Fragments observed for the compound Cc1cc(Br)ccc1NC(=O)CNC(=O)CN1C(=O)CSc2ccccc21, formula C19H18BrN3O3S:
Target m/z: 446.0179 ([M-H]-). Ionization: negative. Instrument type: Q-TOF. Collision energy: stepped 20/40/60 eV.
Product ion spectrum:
  (240.998,100%) (C9H10BrN2O-)
  (446.018,79%) (C19H17BrN3O3S-)
  (266.978,26%) (C10H8BrN2O2-)
  (183.977,23%) (C7H7BrN-)
  (78.919,21%) (Br-)
  (164.017,20%) (C8H6NOS-)
  (222.988,11%) (C9H8BrN2-)
  (311.004,8%) (C12H12BrN2O3-)
  (136.023,6%) (C7H6NS-)
  (238.982,5%) (C9H8BrN2O-)
  (134.006,5%) (C7H4NS-)
